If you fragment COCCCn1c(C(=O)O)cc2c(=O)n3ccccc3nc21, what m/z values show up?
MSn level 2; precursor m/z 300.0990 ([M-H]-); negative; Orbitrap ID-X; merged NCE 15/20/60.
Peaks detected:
peak_list = [
    (183.0439, 8, "C10H5N3O-"),
    (184.0510, 100, "C10H6N3O-"),
    (224.0820, 10, "C13H10N3O-"),
    (256.1081, 3, "C14H14N3O2-"),
    (300.0978, 9, "C15H14N3O4-")
]
